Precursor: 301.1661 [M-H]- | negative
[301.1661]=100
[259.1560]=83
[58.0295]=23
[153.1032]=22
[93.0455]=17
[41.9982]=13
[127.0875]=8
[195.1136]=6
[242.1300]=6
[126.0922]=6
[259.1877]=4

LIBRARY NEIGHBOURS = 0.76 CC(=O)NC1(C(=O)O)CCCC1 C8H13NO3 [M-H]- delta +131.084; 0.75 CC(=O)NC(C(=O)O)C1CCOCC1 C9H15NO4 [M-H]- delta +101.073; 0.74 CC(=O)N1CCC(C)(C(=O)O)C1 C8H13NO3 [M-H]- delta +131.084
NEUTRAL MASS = 302.1743
FORMULA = C16H22N4O2
NEUTRAL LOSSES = C2H2O (ketene) to 259.1560
GROUPS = amide, pyridine, piperidine
SMILES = CC(=O)N1CCC(C(=O)NC2CN(c3ccccn3)C2)CC1
INSTRUMENT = Orbitrap ID-X
COLLISION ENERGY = NCE 20/30/60 merged
